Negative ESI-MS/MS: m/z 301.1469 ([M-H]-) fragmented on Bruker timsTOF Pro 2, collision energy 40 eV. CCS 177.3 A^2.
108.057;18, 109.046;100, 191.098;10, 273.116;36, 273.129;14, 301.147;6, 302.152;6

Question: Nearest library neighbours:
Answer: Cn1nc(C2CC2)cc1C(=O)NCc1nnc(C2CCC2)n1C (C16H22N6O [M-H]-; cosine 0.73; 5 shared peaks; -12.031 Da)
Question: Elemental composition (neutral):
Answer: C16H19FN4O
Question: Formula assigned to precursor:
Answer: C16H18FN4O-
Question: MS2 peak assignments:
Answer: 273.116 C14H14FN4O-; 109.046 C7H6F-; 108.057 C5H6N3-
Question: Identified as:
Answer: N-[(5-cyclobutyl-4-methyl-4H-1,2,4-triazol-3-yl)methyl]-4-fluoro-2-methylbenzamide
Question: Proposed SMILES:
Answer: Cc1cc(F)ccc1C(=O)NCc1nnc(C2CCC2)n1C
